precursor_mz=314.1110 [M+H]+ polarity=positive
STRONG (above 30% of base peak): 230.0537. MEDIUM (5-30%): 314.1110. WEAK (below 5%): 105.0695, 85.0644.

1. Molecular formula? C14H14F3N3O2
2. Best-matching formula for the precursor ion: C14H15F3N3O2+
3. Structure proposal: CCCCC(=O)Nc1nnc(-c2ccc(C(F)(F)F)cc2)o1
4. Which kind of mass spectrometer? Orbitrap ID-X
5. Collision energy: NCE 15
